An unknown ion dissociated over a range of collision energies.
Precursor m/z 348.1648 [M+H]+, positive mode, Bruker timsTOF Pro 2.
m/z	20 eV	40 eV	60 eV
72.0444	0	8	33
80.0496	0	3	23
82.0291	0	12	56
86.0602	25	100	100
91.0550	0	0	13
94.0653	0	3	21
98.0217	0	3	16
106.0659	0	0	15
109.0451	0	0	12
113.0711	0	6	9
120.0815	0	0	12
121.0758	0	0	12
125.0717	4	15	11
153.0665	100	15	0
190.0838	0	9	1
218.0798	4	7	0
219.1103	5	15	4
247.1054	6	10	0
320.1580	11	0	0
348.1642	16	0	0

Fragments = 98.0217 C2H3F3N+, 94.0653 C6H8N+, 86.0602 C4H8NO+, 82.0291 C4H4NO+, 80.0496 C5H6N+, 72.0444 C3H6NO+
Formula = C14H20F3N5O2
Smiles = CN(C)C(=O)Cn1cc(C(=O)N2CCCCCC2C(F)(F)F)nn1
Name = N,N-dimethyl-2-{4-[2-(trifluoromethyl)azepane-1-carbonyl]-1H-1,2,3-triazol-1-yl}acetamide
